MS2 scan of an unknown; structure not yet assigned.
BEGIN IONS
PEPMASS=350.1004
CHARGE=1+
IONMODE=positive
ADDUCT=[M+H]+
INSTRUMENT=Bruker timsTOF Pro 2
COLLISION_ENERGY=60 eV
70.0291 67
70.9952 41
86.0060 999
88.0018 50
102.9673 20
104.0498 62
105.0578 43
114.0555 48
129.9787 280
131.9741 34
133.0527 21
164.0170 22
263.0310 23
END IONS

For [M+H]+ the neutral molecule weighs 350.1004 - 1.0073 = 349.0931.
Accurate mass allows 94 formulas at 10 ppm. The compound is C16H19N3O2S2 (+3.6 ppm, 9 rings plus double bonds).
My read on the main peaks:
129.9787 C4H4NS2+, loss of C12H16N2O2
114.0555 C5H8NO2+, loss of C11H12N2S2
105.0578 C7H7N+, loss of C9H13N2O2S2
104.0498 C7H6N+, loss of C9H14N2O2S2
86.0060 C3H4NS+, loss of C13H16N2O2S
70.0291 C3H4NO+, loss of C13H16N2OS2
The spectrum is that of N-{2-methyl-4-[(4-methyl-1,3-thiazol-2-yl)sulfanyl]phenyl}morpholine-4-carboxamide, C16H19N3O2S2, SMILES Cc1csc(Sc2ccc(NC(=O)N3CCOCC3)c(C)c2)n1.
